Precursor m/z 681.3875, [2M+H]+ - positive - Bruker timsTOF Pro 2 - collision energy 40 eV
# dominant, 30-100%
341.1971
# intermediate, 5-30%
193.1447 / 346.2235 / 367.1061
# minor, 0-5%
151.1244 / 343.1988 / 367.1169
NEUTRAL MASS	340.1899
FORMULA	C19H24N4O2
GROUPS	amide, phenol, benzene ring, piperidine
SMILES	O=C(c1cc(CC)ccc1O)N1CCC(c2nnc3n2CCC3)CC1
